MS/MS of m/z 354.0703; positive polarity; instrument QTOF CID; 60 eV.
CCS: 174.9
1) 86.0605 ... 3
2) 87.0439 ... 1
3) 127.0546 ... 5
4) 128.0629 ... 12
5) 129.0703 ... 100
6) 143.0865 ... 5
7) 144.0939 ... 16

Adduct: [M+H]+
Formula: C16H20BrNO3
Fragments: 144.0939 C11H12+; 129.0703 C10H9+; 128.0629 C10H8+
Smiles: CC(C)(C(=O)O)C(=O)NC1CCCCc2cc(Br)ccc21
